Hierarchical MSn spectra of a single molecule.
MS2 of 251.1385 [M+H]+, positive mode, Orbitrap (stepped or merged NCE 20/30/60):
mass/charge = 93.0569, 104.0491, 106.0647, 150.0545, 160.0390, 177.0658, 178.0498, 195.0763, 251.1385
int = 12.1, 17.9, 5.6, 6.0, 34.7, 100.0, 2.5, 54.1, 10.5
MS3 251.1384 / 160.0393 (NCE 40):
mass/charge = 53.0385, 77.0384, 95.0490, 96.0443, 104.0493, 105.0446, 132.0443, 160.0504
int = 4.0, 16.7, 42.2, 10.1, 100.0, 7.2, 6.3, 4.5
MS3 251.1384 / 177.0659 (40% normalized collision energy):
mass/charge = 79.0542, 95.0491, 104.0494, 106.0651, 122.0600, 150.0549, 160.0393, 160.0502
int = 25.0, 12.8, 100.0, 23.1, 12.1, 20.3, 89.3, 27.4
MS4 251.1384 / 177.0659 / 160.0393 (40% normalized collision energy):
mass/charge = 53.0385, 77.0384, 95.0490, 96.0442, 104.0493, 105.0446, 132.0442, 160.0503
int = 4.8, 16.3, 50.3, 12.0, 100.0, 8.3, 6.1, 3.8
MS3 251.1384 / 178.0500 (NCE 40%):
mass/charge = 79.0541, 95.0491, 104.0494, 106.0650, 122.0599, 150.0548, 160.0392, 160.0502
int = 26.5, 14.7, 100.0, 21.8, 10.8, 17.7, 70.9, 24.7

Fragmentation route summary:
C13H19N2O3+, minus C4H13NO gives C9H6NO2+
C13H19N2O3+, minus C4H10O gives C9H9N2O2+, minus H3N gives C9H6NO2+
C13H19N2O3+, minus C4H11N gives C9H8NO3+
{"formula": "C13H18N2O3", "smiles": "Cc1ccc(C(=O)O)cc1NC(=O)NC(C)(C)C"}
